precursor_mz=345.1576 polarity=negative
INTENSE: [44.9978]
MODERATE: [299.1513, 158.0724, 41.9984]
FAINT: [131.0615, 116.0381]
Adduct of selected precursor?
[M+HCOO]-
Write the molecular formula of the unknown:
C16H20N4O2
Which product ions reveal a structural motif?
41.9984 = cyanate
SMILES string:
Cn1cc(-c2cncc(C(=O)NC3CCC(O)CC3)c2)cn1
Which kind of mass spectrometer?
Orbitrap ID-X, MSn scans merged into one pseudo-MS2
Which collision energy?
NCE 15/20/40/60 merged
